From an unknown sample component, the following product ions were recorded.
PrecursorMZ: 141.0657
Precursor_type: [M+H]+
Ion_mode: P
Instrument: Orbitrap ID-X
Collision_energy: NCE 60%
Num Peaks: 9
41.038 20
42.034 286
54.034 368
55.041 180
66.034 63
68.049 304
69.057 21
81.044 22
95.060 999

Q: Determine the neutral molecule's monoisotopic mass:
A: 140.0586
Q: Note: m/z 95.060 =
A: C5H7N2+
Q: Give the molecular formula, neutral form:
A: C6H8N2O2
Q: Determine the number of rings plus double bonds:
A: 4
Q: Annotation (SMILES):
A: Cn1cc(CC(=O)O)cn1
Q: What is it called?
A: 2-(1-methyl-1H-pyrazol-4-yl)acetic acid
